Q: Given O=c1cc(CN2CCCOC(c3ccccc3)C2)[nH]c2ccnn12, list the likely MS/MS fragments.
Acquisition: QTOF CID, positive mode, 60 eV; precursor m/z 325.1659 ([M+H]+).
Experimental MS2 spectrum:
77.039:7[C6H5+] 91.055:18[C7H7+] 94.040:10 103.055:12[C8H7+] 105.070:34[C8H9+] 115.055:35[C9H7+] 117.059:53[C8H7N+] 120.056:24[C6H6N3+] 121.064:8[C8H9O+] 128.062:8[C10H8+] 129.071:10[C10H9+] 130.066:70[C9H8N+] 132.081:100[C9H10N+] 144.082:7[C10H10N+] 148.051:15[C7H6N3O+] 156.082:7[C11H10N+]
